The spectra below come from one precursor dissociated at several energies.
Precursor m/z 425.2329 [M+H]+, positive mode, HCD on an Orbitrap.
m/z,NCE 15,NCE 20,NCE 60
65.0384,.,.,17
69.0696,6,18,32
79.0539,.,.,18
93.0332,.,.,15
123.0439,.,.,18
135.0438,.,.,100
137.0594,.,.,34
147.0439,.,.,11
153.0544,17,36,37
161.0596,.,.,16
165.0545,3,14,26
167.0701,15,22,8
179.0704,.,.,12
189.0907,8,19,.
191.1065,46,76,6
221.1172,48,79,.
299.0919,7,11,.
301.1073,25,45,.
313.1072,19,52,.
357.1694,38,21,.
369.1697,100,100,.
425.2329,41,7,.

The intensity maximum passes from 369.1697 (C22H25O5+) at low energy to 135.0438 (C8H7O2+) at high energy.
FRAGMENTS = 369.1697 C22H25O5+, 357.1694 C21H25O5+, 313.1072 C18H17O5+, 301.1073 C17H17O5+, 299.0919 C17H15O5+, 221.1172 C13H17O3+, 191.1065 C12H15O2+, 189.0907 C12H13O2+
FORMULA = C26H32O5
CLASS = Phenylpropanoids and polyketides > Isoflavonoids > O-methylated isoflavonoids
NP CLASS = Shikimates and Phenylpropanoids > Isoflavonoids
SMILES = COc1c(CC=C(C)C)c(O)cc2c1CC(c1ccc(O)c(CC=C(C)C)c1O)CO2
NAME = Licoricidin
MAIN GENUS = Glycyrrhiza
